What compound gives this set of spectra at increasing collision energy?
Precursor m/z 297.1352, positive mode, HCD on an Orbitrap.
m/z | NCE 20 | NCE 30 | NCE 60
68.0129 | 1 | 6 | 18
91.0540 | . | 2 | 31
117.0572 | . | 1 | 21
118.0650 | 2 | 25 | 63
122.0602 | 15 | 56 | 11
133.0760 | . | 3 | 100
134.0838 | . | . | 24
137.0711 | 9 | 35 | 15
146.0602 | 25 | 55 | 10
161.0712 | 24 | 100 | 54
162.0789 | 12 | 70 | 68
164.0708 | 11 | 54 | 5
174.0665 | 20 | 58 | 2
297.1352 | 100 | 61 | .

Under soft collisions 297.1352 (C16H17N4O2+) leads; under hard collisions 133.0760 (C8H9N2+) leads.
1. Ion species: [M+H]+
2. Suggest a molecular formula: C16H16N4O2
3. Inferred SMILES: Cc1cc(N=Nc2ccc3c(c2)CCC(=O)N3)c(N)cc1O
